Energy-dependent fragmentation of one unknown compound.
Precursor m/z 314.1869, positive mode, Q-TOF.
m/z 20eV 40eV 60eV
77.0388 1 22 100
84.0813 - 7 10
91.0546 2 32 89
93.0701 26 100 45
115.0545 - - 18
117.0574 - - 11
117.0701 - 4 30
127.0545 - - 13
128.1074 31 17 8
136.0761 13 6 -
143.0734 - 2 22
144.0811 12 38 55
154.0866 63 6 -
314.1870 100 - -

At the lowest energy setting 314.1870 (C18H24N3O2+) is the base peak; at the highest, 77.0388 (C6H5+) is.
{"adduct": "[M+H]+", "fragments": "154.0866 C8H12NO2+; 144.0811 C10H10N+; 143.0734 C10H9N+; 136.0761 C8H10NO+; 128.1074 C7H14NO+; 127.0545 C10H7+; 117.0574 C8H7N+; 115.0545 C9H7+", "formula": "C18H23N3O2", "name": "3-hydroxy-N-[2-(1H-indol-5-yl)ethyl]-8-azabicyclo[3.2.1]octane-8-carboxamide", "smiles": "O=C(NCCc1ccc2[nH]ccc2c1)N1C2CCC1CC(O)C2"}
